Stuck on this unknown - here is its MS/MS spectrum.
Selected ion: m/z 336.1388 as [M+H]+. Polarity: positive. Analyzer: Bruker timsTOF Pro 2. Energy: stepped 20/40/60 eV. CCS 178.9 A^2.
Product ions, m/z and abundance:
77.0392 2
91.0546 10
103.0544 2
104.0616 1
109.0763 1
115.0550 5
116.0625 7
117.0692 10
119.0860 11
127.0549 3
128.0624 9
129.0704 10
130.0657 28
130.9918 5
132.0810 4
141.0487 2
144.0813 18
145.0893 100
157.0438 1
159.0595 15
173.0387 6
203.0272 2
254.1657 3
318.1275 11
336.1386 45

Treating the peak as [M+H]+ leaves a neutral of 336.1388 - 1.0073 = 335.1315 Da.
Note: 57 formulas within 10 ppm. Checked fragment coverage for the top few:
C16H18F5NO +2.0 ppm, 86%
C16H21N3O3S +3.5 ppm, 96%
C10H22N7O2PS +6.5 ppm, 94%
Formula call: C16H21N3O3S | +3.5 ppm | RDBE 8
Given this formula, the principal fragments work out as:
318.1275 C16H20N3O2S+, loss of water (H2O)
145.0893 C10H11N+, loss of C6H11N2O3S
144.0813 C10H10N+, loss of C6H12N2O3S
130.0657 C9H8N+, loss of C7H14N2O3S
129.0704 C10H9+, loss of C6H13N3O3S
119.0860 C9H11+, loss of C7H11N3O3S
117.0692 C9H9+, loss of C7H13N3O3S
Annotation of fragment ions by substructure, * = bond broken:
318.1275 *CC1c2ccccc2CCN1S(=O)(=O)c1cn(C(C)C)cn1
145.0893 *CC1c2ccccc2CCN1*
144.0813 *CC1c2ccccc2CCN1*
130.0657 *C1c2ccccc2CCN1*
Record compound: (2-{[1-(propan-2-yl)-1H-imidazol-4-yl]sulfonyl}-1,2,3,4-tetrahydroisoquinolin-1-yl)methanol [C16H21N3O3S] CC(C)n1cnc(S(=O)(=O)N2CCc3ccccc3C2CO)c1
